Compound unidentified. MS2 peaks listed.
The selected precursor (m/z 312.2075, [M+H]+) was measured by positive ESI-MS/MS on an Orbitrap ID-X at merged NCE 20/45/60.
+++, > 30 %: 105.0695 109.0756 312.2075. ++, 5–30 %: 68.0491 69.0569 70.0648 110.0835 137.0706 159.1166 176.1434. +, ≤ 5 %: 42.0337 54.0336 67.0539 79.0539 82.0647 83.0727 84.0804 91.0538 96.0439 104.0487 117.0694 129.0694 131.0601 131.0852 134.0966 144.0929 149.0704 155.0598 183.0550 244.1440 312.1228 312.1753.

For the [M+H]+ case the neutral comes to 312.2075 - 1.0073 = 311.2002 Da.
Neutral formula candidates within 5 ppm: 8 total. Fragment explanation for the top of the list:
C19H25N3O +1.5 ppm, 100%
C16H26FN3O2 -2.2 ppm, 97%
C17H30NO2P -3.8 ppm, 51%
Most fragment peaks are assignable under C19H25N3O, so it is kept (+1.5 ppm, RDBE 9).
Product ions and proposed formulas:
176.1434 C12H18N+, loss of C7H8N2O
137.0706 C7H9N2O+, loss of C12H17N
109.0756 C6H9N2+, loss of C13H17NO
105.0695 C8H9+, loss of C11H17N3O
70.0648 C4H8N+, loss of C15H18N2O; pyrrolinium (proline/pyrrolidine immonium)
Rough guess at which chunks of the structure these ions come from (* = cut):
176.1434 *N1CCCC1Cc1ccccc1C
137.0706 *C(=O)Cc1c(C)n[nH]c1C
109.0756 *Cc1c(C)n[nH]c1C
105.0695 *Cc1ccccc1C
The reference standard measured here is 2-(3,5-dimethyl-1H-pyrazol-4-yl)-1-{2-[(2-methylphenyl)methyl]pyrrolidin-1-yl}ethan-1-one, C19H25N3O, Cc1ccccc1CC1CCCN1C(=O)Cc1c(C)n[nH]c1C.
